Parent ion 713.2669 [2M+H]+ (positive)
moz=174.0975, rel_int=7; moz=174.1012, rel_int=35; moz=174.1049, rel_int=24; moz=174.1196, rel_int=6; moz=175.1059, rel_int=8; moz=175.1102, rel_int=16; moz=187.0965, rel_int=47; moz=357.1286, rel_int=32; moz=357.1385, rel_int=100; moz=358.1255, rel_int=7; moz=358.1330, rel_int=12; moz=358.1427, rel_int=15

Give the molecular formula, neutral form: C18H20N4O2S. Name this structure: N-methyl-1-phenyl-N-{1-[4-(1H-1,2,4-triazol-1-yl)phenyl]ethyl}methanesulfonamide. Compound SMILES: CC(c1ccc(-n2cncn2)cc1)N(C)S(=O)(=O)Cc1ccccc1. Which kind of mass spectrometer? Bruker timsTOF Pro 2. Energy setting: 60 eV. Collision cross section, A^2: 260.7.
